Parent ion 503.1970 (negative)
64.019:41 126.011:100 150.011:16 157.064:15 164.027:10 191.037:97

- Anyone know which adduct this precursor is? [M-H]-
- Monoisotopic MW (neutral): 504.2041
- Possible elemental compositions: C16H28N10O9 (+0.4 ppm), C27H29ClN6O2 (+0.4 ppm), C23H38FN2O3PS2 (-0.5 ppm), C21H30F6N2O5 (-3.2 ppm), C21H31ClF2N6O4 (-4.1 ppm); 168 CHNOPSFCl formulas within 5 ppm
- Which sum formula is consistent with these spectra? C27H29ClN6O2
- Precursor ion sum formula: C27H28ClN6O2-
- Which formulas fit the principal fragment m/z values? 191.037 C10H8ClN2-; 157.064 C9H7N3-; 64.019 C4H2N-
- Functional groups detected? amide; tertiary amine; aniline nitrogen; nitrile; benzene ring; piperidine; morpholine
- Please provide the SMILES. Cc1c(C(=O)Nc2ccc(N3CCC(N4CCOCC4)CC3)c(C#N)c2)cnn1-c1ccc(Cl)cc1
- MS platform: Orbitrap ID-X
- Which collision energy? NCE 60
